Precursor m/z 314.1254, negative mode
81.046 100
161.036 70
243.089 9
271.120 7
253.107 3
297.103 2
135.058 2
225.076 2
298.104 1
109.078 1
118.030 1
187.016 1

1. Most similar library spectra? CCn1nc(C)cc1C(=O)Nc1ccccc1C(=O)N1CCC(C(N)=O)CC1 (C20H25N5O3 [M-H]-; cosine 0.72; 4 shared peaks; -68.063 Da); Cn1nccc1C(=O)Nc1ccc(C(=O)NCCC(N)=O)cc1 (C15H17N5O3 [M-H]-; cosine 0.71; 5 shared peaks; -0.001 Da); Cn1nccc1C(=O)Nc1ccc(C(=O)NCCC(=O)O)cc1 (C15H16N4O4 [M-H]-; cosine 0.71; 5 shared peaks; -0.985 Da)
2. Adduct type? [M-H]-
3. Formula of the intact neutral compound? C15H17N5O3
4. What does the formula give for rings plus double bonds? 10
5. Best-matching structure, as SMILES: CCn1nc(C)cc1C(=O)Nc1cccc(C(=O)NC(N)=O)c1
6. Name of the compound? N-{3-[(carbamoylamino)carbonyl]phenyl}-1-ethyl-3-methyl-1H-pyrazole-5-carboxamide
7. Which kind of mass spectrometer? Bruker timsTOF Pro 2
8. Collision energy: 40 eV
9. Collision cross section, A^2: 179.2
